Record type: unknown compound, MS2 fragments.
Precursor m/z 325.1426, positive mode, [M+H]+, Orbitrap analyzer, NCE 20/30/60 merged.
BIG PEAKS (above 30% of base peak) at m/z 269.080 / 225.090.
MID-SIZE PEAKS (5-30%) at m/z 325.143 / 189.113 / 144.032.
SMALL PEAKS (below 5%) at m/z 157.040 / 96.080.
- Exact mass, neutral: 324.1353
- Identify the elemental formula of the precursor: C15H22ClN4O2+
- Based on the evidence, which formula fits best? C15H21ClN4O2
- Any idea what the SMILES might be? CC(C)(C)OC(=O)N1C2CCC1CN(c1ccnc(Cl)n1)C2
